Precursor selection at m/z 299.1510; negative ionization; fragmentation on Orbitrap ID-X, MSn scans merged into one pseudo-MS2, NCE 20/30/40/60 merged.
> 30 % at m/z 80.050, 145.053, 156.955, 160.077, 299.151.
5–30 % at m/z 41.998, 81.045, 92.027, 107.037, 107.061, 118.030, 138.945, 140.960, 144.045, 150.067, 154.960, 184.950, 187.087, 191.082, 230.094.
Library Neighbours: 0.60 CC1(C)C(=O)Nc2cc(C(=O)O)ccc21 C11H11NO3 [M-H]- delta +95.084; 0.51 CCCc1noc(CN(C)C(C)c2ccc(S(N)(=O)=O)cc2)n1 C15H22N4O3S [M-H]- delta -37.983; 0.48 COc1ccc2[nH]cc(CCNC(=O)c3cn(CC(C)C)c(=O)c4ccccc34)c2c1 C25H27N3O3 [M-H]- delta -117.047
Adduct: [M-H]-
Candidate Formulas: C16H20N4O2 (-1.2 ppm), C11H21ClN8 (+1.7 ppm), C11H20F4N4O (+3.2 ppm), C9H20N10S (-3.4 ppm), C13H21FN4O3 (-5.0 ppm); 15 CHNOPSFCl formulas within 5 ppm
Formula: C16H20N4O2
Groups: amide; methoxy; aniline nitrogen; benzene ring; piperazine; pyrazole
Smiles: c1(OC)cccc(N2CCN(C(=O)c3[nH]ncc3C)CC2)c1
